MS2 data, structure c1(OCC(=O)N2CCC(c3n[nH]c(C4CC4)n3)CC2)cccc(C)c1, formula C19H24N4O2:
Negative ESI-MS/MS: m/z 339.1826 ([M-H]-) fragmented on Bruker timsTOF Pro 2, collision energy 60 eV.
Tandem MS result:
106.066[0.05] 107.050[0.37] 134.072[0.93] 147.080[0.34] 149.095[0.08] 160.088[0.06] 161.085[0.17] 162.103[0.03] 174.105[0.03] 189.114[0.85] 191.130[1.00]
Collision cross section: 193.8
